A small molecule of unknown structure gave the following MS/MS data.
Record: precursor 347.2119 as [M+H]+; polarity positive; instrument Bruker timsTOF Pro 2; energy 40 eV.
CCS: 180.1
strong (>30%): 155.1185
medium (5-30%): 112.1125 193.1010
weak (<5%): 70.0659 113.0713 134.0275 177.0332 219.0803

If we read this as [M+H]+, the neutral should be 347.2119 - 1.0073 = 346.2046 Da.
Accurate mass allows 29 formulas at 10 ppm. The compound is C15H30N4O3S (+2.2 ppm, 3 rings plus double bonds).
Reading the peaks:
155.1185 C8H15N2O+, loss of C7H16N2O2S
112.1125 C7H14N+, loss of C8H17N3O3S
Fragment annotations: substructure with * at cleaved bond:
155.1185 *C(=O)NC1CCC(N(C)C)C1
112.1125 *C1CCC(N(C)C)C1
Spectrum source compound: CC(C)NS(=O)(=O)C1CCN(C(=O)NC2CCC(N(C)C)C2)C1, C15H30N4O3S.
